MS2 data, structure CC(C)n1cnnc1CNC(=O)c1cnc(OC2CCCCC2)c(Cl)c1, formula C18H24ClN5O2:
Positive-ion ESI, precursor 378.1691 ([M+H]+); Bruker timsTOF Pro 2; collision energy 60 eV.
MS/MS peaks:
70.041[6];
72.985[23];
82.041[9];
99.067[12];
99.996[8];
127.990[45];
155.985[100]
CCS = 205.2
